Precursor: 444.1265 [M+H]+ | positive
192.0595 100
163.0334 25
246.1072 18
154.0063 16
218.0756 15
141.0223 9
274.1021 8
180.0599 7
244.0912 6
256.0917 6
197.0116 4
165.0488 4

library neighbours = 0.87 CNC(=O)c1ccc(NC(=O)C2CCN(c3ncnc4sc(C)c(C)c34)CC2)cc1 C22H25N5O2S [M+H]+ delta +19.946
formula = C21H22ClN5O2S
smiles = Cc1sc2ncnc(N3CCC(C(=O)Nc4ccc(C(N)=O)c(Cl)c4)CC3)c2c1C
instrument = Bruker timsTOF Pro 2
collision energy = 60 eV
ccs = 188.4
